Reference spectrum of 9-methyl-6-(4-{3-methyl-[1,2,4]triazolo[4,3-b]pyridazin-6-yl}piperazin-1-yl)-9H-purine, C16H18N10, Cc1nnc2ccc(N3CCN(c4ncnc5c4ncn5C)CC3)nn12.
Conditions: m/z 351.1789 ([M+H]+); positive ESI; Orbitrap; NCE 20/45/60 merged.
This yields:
- +++, over 30%: 176.0928, 202.1084, 351.1788
- ++, 5 to 30%: 135.0661
- +, up to 5%: 70.0648, 107.0599, 133.0504, 149.0817, 150.0770, 162.0769
